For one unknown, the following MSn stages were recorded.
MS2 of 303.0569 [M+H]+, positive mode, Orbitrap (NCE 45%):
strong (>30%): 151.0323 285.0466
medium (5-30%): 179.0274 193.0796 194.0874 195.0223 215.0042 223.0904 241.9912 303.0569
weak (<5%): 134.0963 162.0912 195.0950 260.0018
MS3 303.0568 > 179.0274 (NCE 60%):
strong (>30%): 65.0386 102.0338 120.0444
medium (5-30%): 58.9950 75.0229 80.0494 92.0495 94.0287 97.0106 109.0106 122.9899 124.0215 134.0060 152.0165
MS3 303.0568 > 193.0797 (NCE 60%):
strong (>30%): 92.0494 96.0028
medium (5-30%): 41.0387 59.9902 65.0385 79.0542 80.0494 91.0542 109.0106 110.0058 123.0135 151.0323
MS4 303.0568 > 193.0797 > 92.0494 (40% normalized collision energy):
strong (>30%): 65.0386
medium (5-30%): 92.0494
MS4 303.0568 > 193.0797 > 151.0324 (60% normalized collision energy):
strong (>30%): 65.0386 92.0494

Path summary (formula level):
C11H16N2O4PS+ -(C3H9O3P)-> C8H7N2OS+
C11H16N2O4PS+ -(CH3O4P)-> C10H13N2S+ -(C3H6)-> C7H7N2S+
Question: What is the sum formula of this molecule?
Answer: C11H15N2O4PS
Question: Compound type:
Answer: Organoheterocyclic compounds > Azoles > Thiazoles
Question: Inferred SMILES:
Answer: OP(=O)(O)c1ccc(-c2nc(N)sc2CC(C)C)o1
